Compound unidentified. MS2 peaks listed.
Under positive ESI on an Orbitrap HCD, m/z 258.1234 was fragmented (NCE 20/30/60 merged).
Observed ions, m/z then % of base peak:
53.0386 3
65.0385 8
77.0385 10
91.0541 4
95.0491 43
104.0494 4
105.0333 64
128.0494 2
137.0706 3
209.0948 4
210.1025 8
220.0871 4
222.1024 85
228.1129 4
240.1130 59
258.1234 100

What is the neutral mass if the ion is [M+H]+? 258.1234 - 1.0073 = 257.1161 Da.
Neutral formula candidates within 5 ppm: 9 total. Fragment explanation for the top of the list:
C14H15N3O2 -1.2 ppm, 71%
C9H16ClN7 +2.1 ppm, 10%
C6H17ClFN7O -2.3 ppm, 45%
C7H15N9S -3.8 ppm, 10%
C7H12FN9O +4.8 ppm, 46%
m/z 210.1025 -> C13H12N3+ (from C14H15N3O2); no match within C7H12FN9O.
Selected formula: C14H15N3O2 (error -1.2 ppm, RDBE 9).
Observed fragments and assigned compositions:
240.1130 C14H14N3O+, loss of water (H2O)
228.1129 C13H14N3O+, loss of formaldehyde (CH2O)
222.1024 C14H12N3+, loss of two waters (H4O2)
210.1025 C13H12N3+, loss of CH4O2
209.0948 C13H11N3+, loss of CH5O2
105.0333 C7H5O+, loss of C7H11N3O; benzoyl
104.0494 C7H6N+, loss of C7H10N2O2
77.0385 C6H5+, loss of C8H11N3O2; phenyl
53.0386 C4H5+, loss of C10H11N3O2
Fragment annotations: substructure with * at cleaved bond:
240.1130 *CCCC(*)c1cc(NC(=O)c2ccccc2)[nH]n1
228.1129 *CCC(*)c1cc(NC(=O)c2ccccc2)[nH]n1
105.0333 *C(=O)c1ccccc1
77.0385 *c1ccccc1
Annotated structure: N-[3-(oxolan-2-yl)-1H-pyrazol-5-yl]benzamide (C14H15N3O2), O=C(Nc1cc(C2CCCO2)n[nH]1)c1ccccc1
